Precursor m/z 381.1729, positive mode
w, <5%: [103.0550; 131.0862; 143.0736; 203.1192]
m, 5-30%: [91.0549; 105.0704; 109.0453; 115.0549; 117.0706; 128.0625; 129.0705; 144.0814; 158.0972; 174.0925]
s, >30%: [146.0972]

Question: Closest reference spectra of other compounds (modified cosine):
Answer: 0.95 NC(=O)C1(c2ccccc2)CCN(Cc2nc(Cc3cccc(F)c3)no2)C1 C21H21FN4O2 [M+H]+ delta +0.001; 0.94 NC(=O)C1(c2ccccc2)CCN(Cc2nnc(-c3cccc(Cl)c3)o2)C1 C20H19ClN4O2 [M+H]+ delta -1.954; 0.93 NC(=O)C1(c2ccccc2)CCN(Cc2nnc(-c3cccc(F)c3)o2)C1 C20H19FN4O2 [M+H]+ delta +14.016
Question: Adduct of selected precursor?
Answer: [M+H]+
Question: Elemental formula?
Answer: C21H21FN4O2
Question: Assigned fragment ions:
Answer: 109.0453 C7H6F+; 105.0704 C8H9+
Question: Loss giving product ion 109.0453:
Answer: C14H16N4O2
Question: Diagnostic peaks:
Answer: 109.0453 = fluorobenzyl
Question: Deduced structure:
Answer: NC(=O)C1(c2ccccc2)CCN(Cc2nc(Cc3ccc(F)cc3)no2)C1
Question: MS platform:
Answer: Bruker timsTOF Pro 2
Question: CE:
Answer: 60 eV
Question: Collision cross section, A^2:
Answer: 185.1
